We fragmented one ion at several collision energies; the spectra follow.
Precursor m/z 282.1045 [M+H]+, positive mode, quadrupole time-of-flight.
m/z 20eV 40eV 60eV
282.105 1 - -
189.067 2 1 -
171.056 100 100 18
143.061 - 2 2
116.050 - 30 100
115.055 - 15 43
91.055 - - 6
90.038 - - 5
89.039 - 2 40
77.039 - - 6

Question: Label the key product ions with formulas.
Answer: 171.056 C10H7N2O+
Question: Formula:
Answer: C16H12FN3O
Question: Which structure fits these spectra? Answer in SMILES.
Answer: O=C(Nc1ccccc1F)c1cc(-c2ccccc2)[nH]n1
